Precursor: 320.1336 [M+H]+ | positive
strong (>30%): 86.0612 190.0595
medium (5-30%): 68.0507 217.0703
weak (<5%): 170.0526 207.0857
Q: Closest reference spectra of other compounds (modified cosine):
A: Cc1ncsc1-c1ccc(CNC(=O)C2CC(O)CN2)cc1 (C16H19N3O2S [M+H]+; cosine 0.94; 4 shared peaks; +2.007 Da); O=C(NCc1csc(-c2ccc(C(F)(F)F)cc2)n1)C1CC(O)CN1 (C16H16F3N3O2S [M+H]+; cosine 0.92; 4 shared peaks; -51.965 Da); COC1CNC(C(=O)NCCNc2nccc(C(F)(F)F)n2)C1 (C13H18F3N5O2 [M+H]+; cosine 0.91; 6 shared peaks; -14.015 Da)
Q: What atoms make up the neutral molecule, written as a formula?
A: C12H16F3N5O2
Q: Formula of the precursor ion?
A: C12H17F3N5O2+
Q: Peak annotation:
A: 217.0703 C8H8F3N4+; 190.0595 C7H7F3N3+; 86.0612 C4H8NO+
Q: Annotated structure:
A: O=C(NCCNc1nccc(C(F)(F)F)n1)C1CC(O)CN1
Q: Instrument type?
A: Bruker timsTOF Pro 2
Q: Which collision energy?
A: 40 eV
Q: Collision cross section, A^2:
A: 167.5
